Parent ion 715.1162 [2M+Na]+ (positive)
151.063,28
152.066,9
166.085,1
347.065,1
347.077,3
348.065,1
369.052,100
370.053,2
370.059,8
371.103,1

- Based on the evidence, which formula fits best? C16H14N2O5S
- What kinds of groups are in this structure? lactam, aniline nitrogen, sulfonamide, benzene ring
- Give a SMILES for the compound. O=C1Cc2cc(S(=O)(=O)Nc3ccc4c(c3)OCCO4)ccc2N1
- Instrument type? Bruker timsTOF Pro 2
- CE: stepped 20/40/60 eV
- Collision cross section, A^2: 267.1
